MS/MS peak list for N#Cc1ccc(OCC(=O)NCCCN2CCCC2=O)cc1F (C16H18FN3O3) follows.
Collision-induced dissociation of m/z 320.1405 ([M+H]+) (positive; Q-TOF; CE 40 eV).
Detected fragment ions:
strong (>30%): 98.061 [C5H8NO+] 126.092 [C7H12NO+]
medium (5-30%): 70.066 [C4H8N+] 125.108 [C7H13N2+] 150.036 [C8H5FNO+] 235.089 [C12H12FN2O2+]
weak (<5%): 69.034 [C4H5O+]
Ion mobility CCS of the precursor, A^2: 181.6
